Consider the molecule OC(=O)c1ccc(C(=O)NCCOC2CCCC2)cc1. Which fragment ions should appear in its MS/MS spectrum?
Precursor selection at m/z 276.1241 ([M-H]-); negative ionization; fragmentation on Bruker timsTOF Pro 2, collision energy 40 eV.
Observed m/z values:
+++ (>30%) at m/z 162.056; 232.135.
++ (5-30%) at m/z 83.050; 120.045; 134.061; 146.061.
+ (<5%) at m/z 119.050; 164.071.
